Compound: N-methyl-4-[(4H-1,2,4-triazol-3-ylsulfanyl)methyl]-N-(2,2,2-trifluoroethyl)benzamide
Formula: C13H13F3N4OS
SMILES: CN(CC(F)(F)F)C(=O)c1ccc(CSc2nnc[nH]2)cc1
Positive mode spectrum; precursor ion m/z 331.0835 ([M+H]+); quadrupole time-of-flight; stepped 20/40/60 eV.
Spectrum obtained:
mz[89.0388] = 9
mz[90.0465] = 40
mz[105.0703] = 8
mz[118.0417] = 39
mz[118.0655] = 8
mz[133.0891] = 7
mz[149.0062] = 6
mz[173.0580] = 6
mz[202.0844] = 38
mz[218.0388] = 28
mz[230.0794] = 100
mz[331.0837] = 8
